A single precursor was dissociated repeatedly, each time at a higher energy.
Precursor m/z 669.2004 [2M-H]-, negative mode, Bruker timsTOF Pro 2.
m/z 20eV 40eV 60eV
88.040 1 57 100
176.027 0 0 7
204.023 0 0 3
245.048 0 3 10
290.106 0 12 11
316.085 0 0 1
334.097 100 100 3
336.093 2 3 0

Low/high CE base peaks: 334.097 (C16H17ClN3O3-) / 88.040 (C3H6NO2-).
Main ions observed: 334.097 C16H17ClN3O3-, 290.106 C15H17ClN3O-, 88.040 C3H6NO2-. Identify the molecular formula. C16H18ClN3O3. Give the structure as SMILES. c1cc(-n2nc(C)c(CC(=O)N(C)CC(=O)O)c2C)ccc1Cl.
